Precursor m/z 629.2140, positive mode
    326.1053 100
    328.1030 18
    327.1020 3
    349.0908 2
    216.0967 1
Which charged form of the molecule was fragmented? [2M+Na]+
Formula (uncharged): C16H18ClN3O
Ion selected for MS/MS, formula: C32H36Cl2N6NaO2+
MS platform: Bruker timsTOF Pro 2
Collision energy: 20 eV
